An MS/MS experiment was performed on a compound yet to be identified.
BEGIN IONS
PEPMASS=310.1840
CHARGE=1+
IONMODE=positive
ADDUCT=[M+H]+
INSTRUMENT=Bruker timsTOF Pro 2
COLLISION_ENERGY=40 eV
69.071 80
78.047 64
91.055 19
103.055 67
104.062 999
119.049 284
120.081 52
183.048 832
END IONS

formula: C17H27NO2S
groups: secondary amine, benzene ring
smiles: CCCC(NCc1cccc(CS(C)(=O)=O)c1)C1CCC1
